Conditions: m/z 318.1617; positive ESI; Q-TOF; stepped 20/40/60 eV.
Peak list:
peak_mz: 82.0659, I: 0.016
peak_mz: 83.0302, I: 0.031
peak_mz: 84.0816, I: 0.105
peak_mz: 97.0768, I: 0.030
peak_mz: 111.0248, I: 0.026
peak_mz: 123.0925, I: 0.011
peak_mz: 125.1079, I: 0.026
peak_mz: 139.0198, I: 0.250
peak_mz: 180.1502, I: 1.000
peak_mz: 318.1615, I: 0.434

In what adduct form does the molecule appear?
[M+H]+
Identify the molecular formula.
C17H20FN3O2
Inferred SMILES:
CCn1cc(C2CCN(C(=O)c3ccc(F)cc3O)CC2)cn1
